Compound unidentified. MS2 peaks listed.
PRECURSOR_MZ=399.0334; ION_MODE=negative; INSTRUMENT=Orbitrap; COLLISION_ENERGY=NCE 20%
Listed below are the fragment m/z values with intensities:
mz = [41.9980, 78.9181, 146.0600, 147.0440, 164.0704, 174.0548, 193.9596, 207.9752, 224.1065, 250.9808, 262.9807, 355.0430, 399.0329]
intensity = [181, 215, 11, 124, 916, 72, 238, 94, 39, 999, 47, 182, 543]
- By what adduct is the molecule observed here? [M-H]-
- Identify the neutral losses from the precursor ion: CO2 (carbon dioxide) to 355.0430
- Give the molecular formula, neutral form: C19H17BrN2O3
- Class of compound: Carboxylic acids and derivatives / Amino acids, peptides, and analogues
- What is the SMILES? O=C(Cn1ccc2c(Br)cccc21)NC(Cc1ccccc1)C(=O)O
